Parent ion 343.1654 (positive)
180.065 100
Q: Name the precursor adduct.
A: [M+H]+
Q: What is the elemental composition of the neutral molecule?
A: C19H22N2O4
Q: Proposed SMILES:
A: COc1cn(CC(=O)N2CCOC(c3ccccc3)C2)c(C)cc1=O
Q: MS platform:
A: Orbitrap ID-X
Q: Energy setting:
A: 20% (normalized)
